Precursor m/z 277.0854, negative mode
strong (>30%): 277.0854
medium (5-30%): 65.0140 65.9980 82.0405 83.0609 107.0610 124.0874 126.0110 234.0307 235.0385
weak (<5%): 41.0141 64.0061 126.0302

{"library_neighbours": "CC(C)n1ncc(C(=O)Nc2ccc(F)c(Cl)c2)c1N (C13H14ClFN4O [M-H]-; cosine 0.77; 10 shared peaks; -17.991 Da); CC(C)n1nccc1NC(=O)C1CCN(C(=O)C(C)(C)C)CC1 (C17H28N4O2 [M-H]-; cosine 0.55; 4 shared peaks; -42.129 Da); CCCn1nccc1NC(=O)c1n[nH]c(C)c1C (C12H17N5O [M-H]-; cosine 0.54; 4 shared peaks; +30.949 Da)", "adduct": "[M-H]-", "neutral_mass": "278.0934", "candidate_formulas": "C12H15N4O2P (-2.1 ppm), C13H15ClN4O (-2.7 ppm), C14H10N6O (+3.8 ppm), C10H15FN2O6 (+4.5 ppm); 17 CHNOPSFCl formulas within 5 ppm", "formula": "C13H15ClN4O", "smiles": "CC(C)n1ncc(C(=O)Nc2ccc(Cl)cc2)c1N", "instrument": "Orbitrap ID-X", "collision_energy": "stepped or merged NCE 20/30/60"}
